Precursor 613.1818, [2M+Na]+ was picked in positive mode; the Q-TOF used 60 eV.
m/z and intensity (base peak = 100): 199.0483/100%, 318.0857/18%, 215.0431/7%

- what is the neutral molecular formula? C16H13N3O3
- Propose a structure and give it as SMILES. n1onc(NC(=O)c2ccccc2OC)c1-c1ccccc1
